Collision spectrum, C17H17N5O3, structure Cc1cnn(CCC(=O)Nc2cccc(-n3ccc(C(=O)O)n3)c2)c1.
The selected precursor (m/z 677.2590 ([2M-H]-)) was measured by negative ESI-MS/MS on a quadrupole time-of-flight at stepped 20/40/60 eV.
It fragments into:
m/z,Relative intensity %,assignment
338.126,100,C17H16N5O3-
294.136,86,C16H16N5O-
212.083,15,C12H10N3O-
158.072,2,C9H8N3-
81.045,6,C4H5N2-
CCS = 270.8
